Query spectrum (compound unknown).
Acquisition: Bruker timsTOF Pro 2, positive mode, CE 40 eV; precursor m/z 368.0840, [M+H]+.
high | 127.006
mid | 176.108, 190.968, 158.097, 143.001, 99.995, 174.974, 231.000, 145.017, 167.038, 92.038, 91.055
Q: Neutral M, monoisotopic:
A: 367.0757
Q: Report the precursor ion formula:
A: C16H19ClN3O3S+
Q: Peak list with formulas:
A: 190.968 C5H4ClN2O2S+, 176.108 C11H14NO+, 127.006 C5H4ClN2+
Q: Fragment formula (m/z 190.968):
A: C5H4ClN2O2S+
Q: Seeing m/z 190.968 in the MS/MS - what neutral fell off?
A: C11H15NO
Q: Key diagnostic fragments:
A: 91.055 = benzyl/tropylium
Q: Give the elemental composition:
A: C16H18ClN3O3S
Q: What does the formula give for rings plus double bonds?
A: 9
Q: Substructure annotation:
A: sulfonamide, benzene ring, pyridine, morpholine, aryl chloride
Q: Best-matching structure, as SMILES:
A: CC1CN(S(=O)(=O)c2cc(Cl)cnc2N)C(c2ccccc2)CO1
